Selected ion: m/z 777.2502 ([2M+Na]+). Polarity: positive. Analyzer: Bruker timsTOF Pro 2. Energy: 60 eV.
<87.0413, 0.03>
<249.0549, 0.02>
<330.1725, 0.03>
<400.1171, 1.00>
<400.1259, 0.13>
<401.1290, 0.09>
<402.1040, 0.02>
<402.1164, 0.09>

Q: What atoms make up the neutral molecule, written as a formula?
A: C19H23NO5S
Q: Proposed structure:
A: CCCOc1ccc(S(=O)(=O)N2CCC(C(=O)O)CC2)c2ccccc12
